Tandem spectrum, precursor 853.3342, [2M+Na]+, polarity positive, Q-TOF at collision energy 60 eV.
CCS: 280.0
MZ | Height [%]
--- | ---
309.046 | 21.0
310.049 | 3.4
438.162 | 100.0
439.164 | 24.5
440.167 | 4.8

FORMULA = C19H24F3N3O4
RDBE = 8
